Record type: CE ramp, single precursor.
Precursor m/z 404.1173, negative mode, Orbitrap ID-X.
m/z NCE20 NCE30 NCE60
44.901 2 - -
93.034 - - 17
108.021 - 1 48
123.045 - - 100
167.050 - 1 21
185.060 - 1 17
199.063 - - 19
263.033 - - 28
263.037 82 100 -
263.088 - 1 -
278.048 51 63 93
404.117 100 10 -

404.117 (C20H22NO6S-) dominates at low energy and 123.045 (C7H7O2-) at high energy.
What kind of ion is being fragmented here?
[M-H]-
MS2 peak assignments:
278.048 C13H12NO4S-; 263.037 C13H11O4S-; 185.060 C12H9O2-; 167.050 C12H7O-; 123.045 C7H7O2-; 108.021 C6H4O2-; 93.034 C6H5O-
Candidate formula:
C20H23NO6S
Suggested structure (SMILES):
c1cccc(Oc2ccc(S(=O)(=O)NC3(C(=O)O)CCCCC3)cc2)c1OC
